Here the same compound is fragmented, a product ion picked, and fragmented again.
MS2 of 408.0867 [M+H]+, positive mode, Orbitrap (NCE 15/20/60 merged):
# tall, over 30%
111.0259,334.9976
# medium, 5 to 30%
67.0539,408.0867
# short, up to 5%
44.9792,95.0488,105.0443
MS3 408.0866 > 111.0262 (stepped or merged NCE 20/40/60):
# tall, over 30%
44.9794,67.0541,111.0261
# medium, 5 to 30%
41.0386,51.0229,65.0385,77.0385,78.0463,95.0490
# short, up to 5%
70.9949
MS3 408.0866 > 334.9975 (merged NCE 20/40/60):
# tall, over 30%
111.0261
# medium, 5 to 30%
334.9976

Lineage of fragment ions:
C18H22N3O2S3+ -(C12H15N3O2S2)-> C6H7S+
C18H22N3O2S3+ -(C4H11N)-> C14H11N2O2S3+
Q: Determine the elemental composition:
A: C18H21N3O2S3
Q: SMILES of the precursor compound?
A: CCN(CC)C(=O)CSc1nc2ccsc2c(=O)n1CCc1cccs1
